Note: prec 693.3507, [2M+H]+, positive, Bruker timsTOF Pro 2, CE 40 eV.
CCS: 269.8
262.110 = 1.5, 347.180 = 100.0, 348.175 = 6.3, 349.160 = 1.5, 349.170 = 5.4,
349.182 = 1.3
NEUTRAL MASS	346.1715
FORMULA	C19H26N2O2S
